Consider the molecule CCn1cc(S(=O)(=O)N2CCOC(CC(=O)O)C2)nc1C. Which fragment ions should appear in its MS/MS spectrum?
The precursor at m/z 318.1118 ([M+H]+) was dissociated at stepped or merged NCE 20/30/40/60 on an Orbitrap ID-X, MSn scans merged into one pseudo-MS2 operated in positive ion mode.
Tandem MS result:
42.034 : 0.22 C2H4N+; 56.049 : 0.30 C3H6N+; 82.065 : 0.31 C5H8N+; 110.060 : 1.00 C6H8NO+; 123.092 : 0.12; 191.048 : 0.91
194.129 : 0.13; 318.112 : 0.53 C12H20N3O5S+
